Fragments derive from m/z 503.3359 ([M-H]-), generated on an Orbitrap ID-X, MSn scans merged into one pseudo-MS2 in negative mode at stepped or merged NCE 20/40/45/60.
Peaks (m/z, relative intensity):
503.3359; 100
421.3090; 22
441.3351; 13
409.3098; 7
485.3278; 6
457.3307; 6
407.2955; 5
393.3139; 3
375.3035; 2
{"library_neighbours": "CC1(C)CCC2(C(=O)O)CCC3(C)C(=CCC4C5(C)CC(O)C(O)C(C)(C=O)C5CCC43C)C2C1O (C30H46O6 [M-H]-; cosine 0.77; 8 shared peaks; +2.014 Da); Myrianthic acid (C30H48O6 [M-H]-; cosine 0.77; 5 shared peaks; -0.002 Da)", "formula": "C30H48O6", "fragments": "441.3351 C29H45O3-, 421.3090 C29H41O2-, 409.3098 C28H41O2-", "smiles": "CC1(C)CCC2(C(=O)O)CCC3(C)C(=CCC4C5(C)CC(O)C(O)C(C)(CO)C5CCC43C)C2C1O", "name": "arjungenin"}
